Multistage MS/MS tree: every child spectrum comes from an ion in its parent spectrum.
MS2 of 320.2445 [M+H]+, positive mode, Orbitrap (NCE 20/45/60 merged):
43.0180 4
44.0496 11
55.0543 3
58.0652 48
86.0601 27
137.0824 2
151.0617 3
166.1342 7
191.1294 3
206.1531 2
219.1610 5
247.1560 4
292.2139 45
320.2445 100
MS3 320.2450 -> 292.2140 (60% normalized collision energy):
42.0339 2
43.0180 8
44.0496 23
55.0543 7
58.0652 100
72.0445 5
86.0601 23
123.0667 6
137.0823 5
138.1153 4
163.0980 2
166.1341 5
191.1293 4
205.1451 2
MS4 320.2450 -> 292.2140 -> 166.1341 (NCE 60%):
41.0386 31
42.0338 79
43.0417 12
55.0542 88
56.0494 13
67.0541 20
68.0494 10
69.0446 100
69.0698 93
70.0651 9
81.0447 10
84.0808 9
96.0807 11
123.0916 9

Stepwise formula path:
C17H30N5O+ -(C2H4)-> C15H26N5O+
Formula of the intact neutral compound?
C17H29N5O
Can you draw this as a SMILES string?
CC1CC(C)CN(c2nnc(C3CCC3)n2CC(=O)N(C)C)C1
